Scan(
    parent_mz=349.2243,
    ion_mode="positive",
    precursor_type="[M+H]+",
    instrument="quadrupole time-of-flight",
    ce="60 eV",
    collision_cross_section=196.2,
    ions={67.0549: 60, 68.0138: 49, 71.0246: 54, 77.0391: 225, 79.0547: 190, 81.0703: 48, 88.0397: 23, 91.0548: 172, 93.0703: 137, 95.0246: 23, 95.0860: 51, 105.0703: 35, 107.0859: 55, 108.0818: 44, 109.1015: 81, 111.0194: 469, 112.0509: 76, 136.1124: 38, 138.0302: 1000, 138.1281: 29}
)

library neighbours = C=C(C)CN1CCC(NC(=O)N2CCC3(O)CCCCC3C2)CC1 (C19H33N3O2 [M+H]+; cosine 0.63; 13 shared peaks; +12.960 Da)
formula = C18H28N4O3
smiles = O(CC(C)C)c1cc(NC(=O)N2CCC(O)(C3CCC3)CC2)ncn1
